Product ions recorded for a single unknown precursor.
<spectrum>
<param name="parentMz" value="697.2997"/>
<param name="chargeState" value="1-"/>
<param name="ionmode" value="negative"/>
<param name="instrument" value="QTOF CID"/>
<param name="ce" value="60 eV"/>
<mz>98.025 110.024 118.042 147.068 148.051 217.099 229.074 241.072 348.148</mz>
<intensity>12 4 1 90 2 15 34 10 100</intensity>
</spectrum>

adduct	[2M-H]-
neutral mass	349.1539
precursor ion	C38H37N10O4-
fragments	348.148 C19H18N5O2-, 229.074 C11H9N4O2-, 217.099 C12H13N2O2-, 147.068 C7H7N4-, 98.025 C4H4NO2-
formula	C19H19N5O2
rdbe	13
groups	amide; lactam; benzene ring; pyridine; imidazole
smiles	O=C(NCc1nc2cccnc2[nH]1)C1CC(=O)N(Cc2ccccc2)C1
